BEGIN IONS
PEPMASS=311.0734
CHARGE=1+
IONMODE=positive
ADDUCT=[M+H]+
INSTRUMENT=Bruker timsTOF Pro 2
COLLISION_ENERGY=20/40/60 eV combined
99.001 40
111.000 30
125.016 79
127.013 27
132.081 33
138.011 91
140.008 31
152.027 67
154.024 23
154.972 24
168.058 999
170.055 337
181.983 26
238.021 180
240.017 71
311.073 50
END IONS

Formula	C13H15ClN4OS
Smiles	Cc1nnc(NC(=O)C(c2ccc(Cl)cc2)N(C)C)s1
